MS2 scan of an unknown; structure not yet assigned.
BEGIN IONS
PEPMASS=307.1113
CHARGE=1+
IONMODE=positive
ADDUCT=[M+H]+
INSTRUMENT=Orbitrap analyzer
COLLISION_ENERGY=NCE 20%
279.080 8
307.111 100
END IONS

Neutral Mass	306.1038
Precursor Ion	C15H19N2O3S+
Fragments	279.080 C13H15N2O3S+
Neutral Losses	C2H4 (ethylene) to 279.080
Formula	C15H18N2O3S
Rdbe	8
Groups	ester; thiophene; pyrimidine
Smiles	CCOC(=O)c1sc2nc3n(c(=O)c2c1C)CCCCC3
